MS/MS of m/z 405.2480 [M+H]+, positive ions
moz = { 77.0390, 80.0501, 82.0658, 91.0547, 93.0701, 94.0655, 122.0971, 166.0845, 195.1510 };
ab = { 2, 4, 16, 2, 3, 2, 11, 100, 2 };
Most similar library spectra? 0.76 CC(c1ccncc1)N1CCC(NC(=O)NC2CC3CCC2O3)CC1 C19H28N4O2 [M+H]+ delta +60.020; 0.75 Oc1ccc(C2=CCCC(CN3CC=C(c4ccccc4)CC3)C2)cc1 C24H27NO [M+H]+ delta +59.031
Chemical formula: C19H31F3N4O2
Precursor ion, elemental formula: C19H32F3N4O2+
Can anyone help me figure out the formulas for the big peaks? 166.0845 C7H11F3N+, 93.0701 C7H9+, 82.0658 C5H8N+
Any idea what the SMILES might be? CN(C)C(=O)CN1C2CCC1CC(NC(=O)CN1CCC(C(F)(F)F)CC1)C2
Instrument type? Bruker timsTOF Pro 2
Which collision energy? 60 eV
Collision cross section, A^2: 202.4
